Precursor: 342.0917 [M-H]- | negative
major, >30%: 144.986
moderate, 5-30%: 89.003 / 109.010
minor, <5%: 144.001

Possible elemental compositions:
C16H19ClFNO4 (+0.9 ppm), C10H19F5NO4P (+5.2 ppm), C11H17ClF3N5O2 (-9.6 ppm); 75 CHNOPSFCl formulas within 10 ppm
What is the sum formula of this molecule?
C16H19ClFNO4
Assigned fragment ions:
144.986 C6H3ClFO-, 109.010 C6H2FO-, 89.003 C6HO-
Resolved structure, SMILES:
c1cc(OCC(=O)NC2CC(O)C23CCOCC3)cc(F)c1Cl
Instrument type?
Bruker timsTOF Pro 2
Collision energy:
60 eV
Collision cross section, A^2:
177.3
